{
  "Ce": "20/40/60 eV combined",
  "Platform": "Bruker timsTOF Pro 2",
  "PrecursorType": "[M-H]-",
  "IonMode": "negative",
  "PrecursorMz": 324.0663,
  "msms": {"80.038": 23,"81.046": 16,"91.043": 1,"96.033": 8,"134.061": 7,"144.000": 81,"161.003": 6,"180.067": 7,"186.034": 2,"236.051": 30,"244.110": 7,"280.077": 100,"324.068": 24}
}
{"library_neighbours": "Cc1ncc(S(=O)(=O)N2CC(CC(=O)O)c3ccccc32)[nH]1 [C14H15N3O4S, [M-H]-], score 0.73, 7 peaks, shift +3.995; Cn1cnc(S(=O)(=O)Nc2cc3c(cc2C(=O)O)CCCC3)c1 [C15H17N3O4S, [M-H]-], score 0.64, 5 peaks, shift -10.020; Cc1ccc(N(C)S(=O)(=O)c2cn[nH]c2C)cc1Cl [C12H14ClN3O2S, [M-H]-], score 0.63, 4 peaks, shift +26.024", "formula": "C13H15N3O5S", "precursor_ion": "C13H14N3O5S-", "smiles": "c1(C)[nH]ncc1S(=O)(=O)N(CCO)c1ccccc1C(=O)O"}
